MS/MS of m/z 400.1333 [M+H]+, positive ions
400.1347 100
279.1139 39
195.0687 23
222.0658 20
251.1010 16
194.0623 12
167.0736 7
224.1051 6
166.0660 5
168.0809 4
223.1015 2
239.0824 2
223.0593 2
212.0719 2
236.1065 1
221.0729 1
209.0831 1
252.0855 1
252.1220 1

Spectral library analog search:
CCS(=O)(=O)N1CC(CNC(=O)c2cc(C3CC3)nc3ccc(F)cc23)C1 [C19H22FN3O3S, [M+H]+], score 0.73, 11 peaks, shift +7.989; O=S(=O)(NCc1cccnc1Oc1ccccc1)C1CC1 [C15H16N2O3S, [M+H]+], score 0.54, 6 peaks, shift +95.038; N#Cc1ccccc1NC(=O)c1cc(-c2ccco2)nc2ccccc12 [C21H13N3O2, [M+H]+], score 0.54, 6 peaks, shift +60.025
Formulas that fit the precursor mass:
C20H21N3O4S (+1.9 ppm), C13H26N3O7PS (+7.8 ppm), C18H21N7S2 (-9.9 ppm); 146 CHNOPSFCl formulas within 10 ppm
What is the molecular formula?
C20H21N3O4S
Exercise: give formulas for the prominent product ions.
279.1139 C17H15N2O2+; 168.0809 C12H10N+; 166.0660 C12H8N+
Identify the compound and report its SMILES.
CCS(=O)(=O)N1CC(CNC(=O)c2cc(-c3ccco3)nc3ccccc23)C1
Instrument:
Bruker timsTOF Pro 2
Energy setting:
20/40/60 eV combined
Collision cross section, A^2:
189.6
